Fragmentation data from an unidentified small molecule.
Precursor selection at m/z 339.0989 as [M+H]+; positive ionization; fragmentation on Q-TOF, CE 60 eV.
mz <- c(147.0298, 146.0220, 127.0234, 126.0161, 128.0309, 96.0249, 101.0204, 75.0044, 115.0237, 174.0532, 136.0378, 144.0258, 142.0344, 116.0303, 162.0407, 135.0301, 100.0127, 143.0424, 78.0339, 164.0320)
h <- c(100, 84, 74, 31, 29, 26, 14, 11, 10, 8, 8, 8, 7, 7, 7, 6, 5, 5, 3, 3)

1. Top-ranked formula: C13H17F3N2O3S
2. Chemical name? 2,5,5-trimethyl-4-{[6-(trifluoromethyl)pyridin-3-yl]sulfonyl}morpholine
3. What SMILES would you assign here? CC1CN(S(=O)(=O)c2ccc(C(F)(F)F)nc2)C(C)(C)CO1
